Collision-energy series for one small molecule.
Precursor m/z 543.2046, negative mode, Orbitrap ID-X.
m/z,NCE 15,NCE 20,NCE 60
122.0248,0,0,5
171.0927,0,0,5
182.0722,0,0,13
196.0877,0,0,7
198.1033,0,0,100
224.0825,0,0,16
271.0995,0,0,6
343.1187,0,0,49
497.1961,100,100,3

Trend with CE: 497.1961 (C32H25N4O2-) dominant early, 198.1033 (C12H12N3-) dominant late.
Which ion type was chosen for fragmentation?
[M+HCOO]-
Interpreted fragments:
497.1961 C32H25N4O2-; 343.1187 C20H15N4O2-; 224.0825 C13H10N3O-; 198.1033 C12H12N3-; 182.0722 C11H8N3-
Determine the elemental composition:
C32H26N4O2
Chemical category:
Benzene and substituted derivatives / Anilides
Please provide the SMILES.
Cc1nc2c([nH]1)CCN(C(=O)c1ccc(NC(=O)c3ccccc3-c3ccccc3)cc1)c1ccccc1-2
State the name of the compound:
Conivaptan
